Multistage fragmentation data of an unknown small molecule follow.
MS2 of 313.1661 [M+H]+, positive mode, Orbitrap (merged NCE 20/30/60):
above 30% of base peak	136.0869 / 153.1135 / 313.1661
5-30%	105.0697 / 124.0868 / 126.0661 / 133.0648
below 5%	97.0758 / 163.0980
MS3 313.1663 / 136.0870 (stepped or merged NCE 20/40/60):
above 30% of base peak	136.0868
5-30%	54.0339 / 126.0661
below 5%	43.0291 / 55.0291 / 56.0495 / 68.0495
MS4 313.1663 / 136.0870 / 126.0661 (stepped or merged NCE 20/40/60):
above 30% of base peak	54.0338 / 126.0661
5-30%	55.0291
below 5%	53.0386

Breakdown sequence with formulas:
C17H21N4O2+, minus C10H11NO2 gives C7H10N3+
1. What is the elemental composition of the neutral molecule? C17H20N4O2
2. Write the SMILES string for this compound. n1nc2n(c1CCNC(=O)C1CCOc3ccccc31)CCC2
